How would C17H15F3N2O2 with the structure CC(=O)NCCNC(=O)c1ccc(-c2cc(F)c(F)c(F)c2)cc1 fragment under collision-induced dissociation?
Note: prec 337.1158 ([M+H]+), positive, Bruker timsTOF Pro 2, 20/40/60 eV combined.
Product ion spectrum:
235.037;100.0[C13H6F3O+]  206.035;56.7[C12H5F3+]  207.042;53.1[C12H6F3+]  278.080;32.1[C15H11F3NO+]  85.077;18.7[C4H9N2+]  187.036;17.3[C12H5F2+]  277.096;8.7[C15H12F3N2+]  86.061;7.3[C4H8NO+]  295.106;7.1[C15H14F3N2O+]  337.117;4.4[C17H16F3N2O2+]  157.045;2.0
CCS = 181.7
